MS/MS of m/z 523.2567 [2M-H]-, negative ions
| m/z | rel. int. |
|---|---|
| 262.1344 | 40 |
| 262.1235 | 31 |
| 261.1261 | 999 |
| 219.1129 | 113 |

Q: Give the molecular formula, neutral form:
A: C14H18N2O3
Q: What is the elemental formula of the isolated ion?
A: C28H35N4O6-
Q: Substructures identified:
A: amide; phenol; benzene ring
Q: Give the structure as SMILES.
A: CC(=O)N1CCCN(C(=O)c2cccc(O)c2)CC1
Q: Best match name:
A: 1-[4-(3-hydroxybenzoyl)-1,4-diazepan-1-yl]ethan-1-one
Q: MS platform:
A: Bruker timsTOF Pro 2
Q: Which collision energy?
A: 20/40/60 eV combined
Q: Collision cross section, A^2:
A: 220.1
